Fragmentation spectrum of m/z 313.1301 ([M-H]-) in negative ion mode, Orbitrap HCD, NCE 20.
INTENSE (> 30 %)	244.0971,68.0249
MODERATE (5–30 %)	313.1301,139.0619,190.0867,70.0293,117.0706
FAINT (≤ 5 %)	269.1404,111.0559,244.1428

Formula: C16H18N4O3
Rdbe: 10
Groups: carboxylic acid, amide, benzene ring, pyrrolidine
Smiles: O=C(O)C1CN(C(=O)CCn2ccnn2)CC1c1ccccc1
